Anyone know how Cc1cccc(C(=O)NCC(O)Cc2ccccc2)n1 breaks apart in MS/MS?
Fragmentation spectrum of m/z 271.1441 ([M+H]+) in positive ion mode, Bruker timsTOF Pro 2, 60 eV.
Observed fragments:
BIG PEAKS [above 30% of base peak]: [91.055 [C7H7+], 92.050 [C6H6N+], 115.055 [C9H7+]]
MID-SIZE PEAKS [5-30%]: [65.039, 117.070 [C9H9+]]
Collision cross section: 164.2
